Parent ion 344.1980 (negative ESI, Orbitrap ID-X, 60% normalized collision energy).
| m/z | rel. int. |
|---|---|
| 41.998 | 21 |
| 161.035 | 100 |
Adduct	[M-H]-
Neutral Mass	345.2052
Formula	C19H27N3O3
Fragments	41.998 CNO-
Diagnostic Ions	41.998 = cyanate
Rdbe	8
Smiles	CCCCC(CC)CNC(=O)CCn1c(=O)[nH]c2ccccc2c1=O
